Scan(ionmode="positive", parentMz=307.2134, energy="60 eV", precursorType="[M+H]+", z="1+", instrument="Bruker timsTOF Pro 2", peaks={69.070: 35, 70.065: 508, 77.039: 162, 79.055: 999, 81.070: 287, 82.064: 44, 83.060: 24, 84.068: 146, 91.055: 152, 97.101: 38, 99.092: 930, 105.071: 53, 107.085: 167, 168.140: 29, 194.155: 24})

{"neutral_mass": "306.2056", "formula": "C16H26N4O2", "smiles": "Cc1nnc(CN2CCN(C(=O)CCC3CCCC3)CC2)o1"}
